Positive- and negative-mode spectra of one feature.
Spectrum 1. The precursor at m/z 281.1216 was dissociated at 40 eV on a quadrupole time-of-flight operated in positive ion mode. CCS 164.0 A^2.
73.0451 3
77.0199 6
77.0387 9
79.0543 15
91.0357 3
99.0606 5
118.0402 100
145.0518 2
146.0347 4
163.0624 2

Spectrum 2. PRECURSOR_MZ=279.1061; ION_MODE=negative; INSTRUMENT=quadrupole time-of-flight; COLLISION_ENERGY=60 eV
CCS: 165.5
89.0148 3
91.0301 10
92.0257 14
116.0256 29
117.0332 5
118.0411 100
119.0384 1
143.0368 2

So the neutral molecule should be 280.1143 from 281.1216 as [M+H]+, 280.1134 from 279.1061 as [M-H]-.
1. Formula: C13H14F2N4O
2. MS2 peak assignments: from the [M+H]+ precursor, 118.0402 C6H4N3+, 99.0606 C6H8F+, 79.0543 C6H7+, 77.0387 C6H5+, 77.0199 C3H3F2+
3. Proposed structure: CC1(C)C(CNC(=O)c2ncnc3[nH]ccc23)C1(F)F
4. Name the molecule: N-[(2,2-difluoro-3,3-dimethylcyclopropyl)methyl]-7H-pyrrolo[2,3-d]pyrimidine-4-carboxamide
